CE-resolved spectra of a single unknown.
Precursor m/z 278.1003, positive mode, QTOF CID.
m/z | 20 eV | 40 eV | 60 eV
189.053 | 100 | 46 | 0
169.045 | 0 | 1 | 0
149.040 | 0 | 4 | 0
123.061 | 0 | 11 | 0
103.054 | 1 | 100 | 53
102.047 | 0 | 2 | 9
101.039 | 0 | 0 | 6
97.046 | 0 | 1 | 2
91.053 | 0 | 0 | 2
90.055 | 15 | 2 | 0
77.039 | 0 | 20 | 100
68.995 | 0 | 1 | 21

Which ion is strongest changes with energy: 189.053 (C9H8F3O+) at the low end, 77.039 (C6H5+) at the high end.
Adduct: [M+H]+
Fragments: 189.053 C9H8F3O+, 103.054 C8H7+, 90.055 C3H8NO2+, 77.039 C6H5+, 68.995 CF3+
Formula: C12H14F3NO3
Smiles: c1(C(C)NC(=O)COC)ccc(OC(F)(F)F)cc1
